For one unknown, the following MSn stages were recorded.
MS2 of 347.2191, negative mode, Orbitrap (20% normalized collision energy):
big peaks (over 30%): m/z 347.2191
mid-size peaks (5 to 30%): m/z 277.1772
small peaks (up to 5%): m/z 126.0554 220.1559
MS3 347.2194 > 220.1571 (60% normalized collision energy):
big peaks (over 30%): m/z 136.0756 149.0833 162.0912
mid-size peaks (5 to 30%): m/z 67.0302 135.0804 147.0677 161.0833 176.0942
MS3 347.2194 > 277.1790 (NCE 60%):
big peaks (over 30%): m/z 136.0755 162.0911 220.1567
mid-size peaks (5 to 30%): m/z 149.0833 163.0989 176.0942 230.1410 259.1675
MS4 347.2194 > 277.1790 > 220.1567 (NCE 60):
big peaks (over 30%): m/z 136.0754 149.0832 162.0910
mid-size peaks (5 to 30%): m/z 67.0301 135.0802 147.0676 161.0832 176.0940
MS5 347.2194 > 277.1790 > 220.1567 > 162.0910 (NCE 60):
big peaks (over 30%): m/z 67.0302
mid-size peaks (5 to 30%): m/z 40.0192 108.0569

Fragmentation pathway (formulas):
C17H27N6O2- -(C6H9NO2)-> C11H18N5-
C17H27N6O2- -(C4H6O)-> C13H21N6O- -(C2H3NO)-> C11H18N5- -(C3H8N)-> C8H10N4-
ADDUCT: [M-H]-
FORMULA: C17H28N6O2
SMILES: CCCC(=O)NCC(=O)Nc1c(C)nc(N2CCN(C)CC2)nc1C
